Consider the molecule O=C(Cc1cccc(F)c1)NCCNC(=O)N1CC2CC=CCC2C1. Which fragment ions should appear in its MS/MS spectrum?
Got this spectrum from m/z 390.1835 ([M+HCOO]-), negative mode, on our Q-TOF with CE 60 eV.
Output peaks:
- 30-100%: 109.047 [C7H6F-]
- 5-30%: 89.038 [C7H5-] / 109.043
Collision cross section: 194.9
